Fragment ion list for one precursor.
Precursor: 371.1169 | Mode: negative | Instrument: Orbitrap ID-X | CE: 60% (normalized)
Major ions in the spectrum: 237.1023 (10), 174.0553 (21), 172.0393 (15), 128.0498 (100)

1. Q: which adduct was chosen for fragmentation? [M+Cl]-
2. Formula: C20H20N2O3
3. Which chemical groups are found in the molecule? ester, amide, methoxy, benzene ring, indole
4. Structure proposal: Cc1c(C)cccc1NC(=O)Cn1cc(C(=O)OC)c2ccccc21
5. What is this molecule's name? methyl1-[2-(2,3-dimethylanilino)-2-oxoethyl]-1H-indole-3-carboxylate
